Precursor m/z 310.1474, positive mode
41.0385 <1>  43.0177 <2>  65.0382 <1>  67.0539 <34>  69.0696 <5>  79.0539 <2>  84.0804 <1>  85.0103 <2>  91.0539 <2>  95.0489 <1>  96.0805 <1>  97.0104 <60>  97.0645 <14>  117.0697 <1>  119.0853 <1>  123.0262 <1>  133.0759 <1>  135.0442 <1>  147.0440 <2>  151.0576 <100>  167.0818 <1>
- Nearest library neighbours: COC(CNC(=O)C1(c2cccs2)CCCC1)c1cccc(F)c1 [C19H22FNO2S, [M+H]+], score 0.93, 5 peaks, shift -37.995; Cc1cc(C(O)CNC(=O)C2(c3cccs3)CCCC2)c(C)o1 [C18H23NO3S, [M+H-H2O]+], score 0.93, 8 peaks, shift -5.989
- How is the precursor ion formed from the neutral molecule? [M+H]+
- Calc. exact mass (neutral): 309.1399
- Which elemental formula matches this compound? C16H23NO3S
- What's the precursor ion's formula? C16H24NO3S+
- Annotate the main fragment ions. 151.0576 C9H11S+; 97.0645 C6H9O+; 97.0104 C5H5S+; 69.0696 C5H9+; 67.0539 C5H7+
- Inferred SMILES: O=C(NCC1(O)CCOCC1)C1(c2cccs2)CCCC1
- Instrument: Orbitrap ID-X
- Energy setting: NCE 60
